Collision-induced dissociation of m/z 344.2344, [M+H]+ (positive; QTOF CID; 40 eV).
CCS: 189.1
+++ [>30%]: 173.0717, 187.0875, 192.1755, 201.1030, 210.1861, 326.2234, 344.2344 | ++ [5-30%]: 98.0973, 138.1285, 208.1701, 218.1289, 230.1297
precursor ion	C20H30N3O2+
formula	C20H29N3O2
rdbe	8
smiles	O=c1[nH]c2ccccc2n1C1CCN(CC(O)CC2CCCC2)CC1
